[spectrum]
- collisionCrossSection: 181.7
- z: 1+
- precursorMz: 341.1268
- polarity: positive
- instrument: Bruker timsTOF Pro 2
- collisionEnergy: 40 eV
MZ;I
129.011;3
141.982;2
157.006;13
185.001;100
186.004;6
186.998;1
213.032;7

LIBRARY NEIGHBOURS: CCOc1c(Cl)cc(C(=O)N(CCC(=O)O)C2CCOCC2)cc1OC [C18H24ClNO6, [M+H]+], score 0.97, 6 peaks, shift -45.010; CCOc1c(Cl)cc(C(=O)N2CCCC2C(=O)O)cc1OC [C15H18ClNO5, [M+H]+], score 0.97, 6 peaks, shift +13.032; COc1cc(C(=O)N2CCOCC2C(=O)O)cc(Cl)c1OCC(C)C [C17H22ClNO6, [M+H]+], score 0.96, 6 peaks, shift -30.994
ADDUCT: [M+H]+
FORMULA: C16H21ClN2O4
FRAGMENTS: 213.032 C10H10ClO3+; 185.001 C8H6ClO3+; 157.006 C7H6ClO2+; 129.011 C6H6ClO+
SMILES: CCOc1c(Cl)cc(C(=O)N2CC(C)C(C(N)=O)C2)cc1OC
